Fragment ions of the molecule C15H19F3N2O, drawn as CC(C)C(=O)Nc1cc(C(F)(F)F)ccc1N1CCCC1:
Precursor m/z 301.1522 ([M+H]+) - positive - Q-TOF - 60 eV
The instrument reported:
above 30% of base peak: m/z 93.0573,142.0469,162.0524,176.0561,187.0480,189.0631,199.0476,200.0564,212.0578,229.0957
5-30%: m/z 145.0264,160.0370,161.0454,167.0429,211.0477,225.0630
Ion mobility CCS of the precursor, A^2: 167.3
